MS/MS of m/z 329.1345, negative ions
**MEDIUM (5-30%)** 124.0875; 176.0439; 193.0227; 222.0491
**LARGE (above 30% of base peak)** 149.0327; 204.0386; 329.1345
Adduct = [M-H]-
Candidate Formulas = C13H17F3N6O (+0.6 ppm), C15H21ClF2N4 (-1.5 ppm), C12H24F2N2O4S (-2.1 ppm), C9H24FN6O2PS (+4.4 ppm); 31 CHNOPSFCl formulas within 5 ppm
Formula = C13H17F3N6O
Smiles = CCc1nn(C)cc1NC(=O)NCc1cc(C(F)(F)F)nn1C
Instrument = Orbitrap ID-X
Collision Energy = NCE 20%
